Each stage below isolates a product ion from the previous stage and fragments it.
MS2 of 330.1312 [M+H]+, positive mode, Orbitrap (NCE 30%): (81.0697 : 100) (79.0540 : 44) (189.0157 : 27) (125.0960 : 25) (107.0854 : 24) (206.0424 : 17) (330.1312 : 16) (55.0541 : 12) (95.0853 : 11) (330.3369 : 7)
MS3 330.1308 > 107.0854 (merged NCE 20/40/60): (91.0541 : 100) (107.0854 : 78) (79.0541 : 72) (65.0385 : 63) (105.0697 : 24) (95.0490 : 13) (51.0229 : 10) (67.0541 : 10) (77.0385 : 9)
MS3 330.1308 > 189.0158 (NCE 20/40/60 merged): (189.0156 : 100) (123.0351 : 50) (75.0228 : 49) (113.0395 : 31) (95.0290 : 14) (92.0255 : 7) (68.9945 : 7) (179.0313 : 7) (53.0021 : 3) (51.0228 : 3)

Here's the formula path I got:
C16H19F3NO3+ -(C8H8F3NO3)-> C8H11+
C16H19F3NO3+ -(C8H15NO)-> C8H4F3O2+
Deduce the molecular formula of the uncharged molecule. C16H18F3NO3. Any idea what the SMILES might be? O=C(NC1CCC12CCOCC2)c1cccc(OC(F)(F)F)c1.
